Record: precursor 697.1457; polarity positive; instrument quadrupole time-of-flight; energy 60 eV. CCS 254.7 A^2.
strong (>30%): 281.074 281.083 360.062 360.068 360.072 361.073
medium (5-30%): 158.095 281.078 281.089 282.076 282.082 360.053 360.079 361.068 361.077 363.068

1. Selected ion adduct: [2M+Na]+
2. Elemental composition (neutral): C16H16FNO4S
3. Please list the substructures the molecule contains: amide, sulfone, benzene ring, furan, aryl fluoride
4. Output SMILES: CS(=O)(=O)Cc1ccc(C(=O)NC2CCc3c(F)cccc32)o1
